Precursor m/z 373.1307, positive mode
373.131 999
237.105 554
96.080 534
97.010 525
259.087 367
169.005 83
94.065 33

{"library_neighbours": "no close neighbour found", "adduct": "[M+Na]+", "neutral_mass": "350.1413", "formula": "C16H22N4O3S", "smiles": "COCc1noc(C2CCCCN2CC(=O)NCc2cccs2)n1", "instrument": "Orbitrap ID-X", "collision_energy": "stepped or merged NCE 20/30/60"}
